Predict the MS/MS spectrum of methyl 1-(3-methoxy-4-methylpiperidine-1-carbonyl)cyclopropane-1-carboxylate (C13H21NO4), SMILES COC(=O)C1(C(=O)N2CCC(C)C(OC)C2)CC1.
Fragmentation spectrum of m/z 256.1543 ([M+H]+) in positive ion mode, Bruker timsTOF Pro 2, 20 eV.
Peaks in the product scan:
81.070:22 95.013:86 124.076:26 127.040:999 144.066:49 156.066:167 192.102:207 224.129:261 256.155:127
CCS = 155.6
